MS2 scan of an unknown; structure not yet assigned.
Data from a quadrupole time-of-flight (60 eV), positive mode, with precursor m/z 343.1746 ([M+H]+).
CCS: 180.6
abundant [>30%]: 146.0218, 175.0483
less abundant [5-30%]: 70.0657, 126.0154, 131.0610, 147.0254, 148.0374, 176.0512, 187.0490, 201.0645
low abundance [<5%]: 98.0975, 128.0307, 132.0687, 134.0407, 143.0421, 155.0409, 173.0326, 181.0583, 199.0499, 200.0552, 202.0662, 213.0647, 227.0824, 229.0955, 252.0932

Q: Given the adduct [M+H]+, what is the neutral mass? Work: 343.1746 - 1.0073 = 342.1673 Da.
48 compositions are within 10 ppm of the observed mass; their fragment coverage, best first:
C16H21F3N4O +1.7 ppm, 98%
C13H22N6O5 +6.3 ppm, 92%
C14H18N10O +2.4 ppm, 91%
C14H26N6S2 +3.8 ppm, 90%
C11H27FN6OS2 +0.4 ppm, 88%
Of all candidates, C16H21F3N4O explains the product ions best (+1.7 ppm, RDBE 7).
Sub-formulas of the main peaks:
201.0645 C9H8F3N2+, loss of C7H14N2O
187.0490 C8H6F3N2+, loss of C8H16N2O
175.0483 C7H6F3N2+, loss of C9H16N2O
155.0409 C7H5F2N2+, loss of C9H17FN2O
148.0374 C6H5F3N+, loss of C10H17N3O
146.0218 C6H3F3N+, loss of C10H19N3O
128.0307 C6H4F2N+, loss of C10H18FN3O
126.0154 C6H2F2N+, loss of C10H20FN3O
70.0657 C4H8N+, loss of C12H14F3N3O
Here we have 2-(cyclopropylamino)-N-{1-[5-(trifluoromethyl)pyridin-2-yl]piperidin-4-yl}acetamide, C16H21F3N4O, whose SMILES is O=C(CNC1CC1)NC1CCN(c2ccc(C(F)(F)F)cn2)CC1.
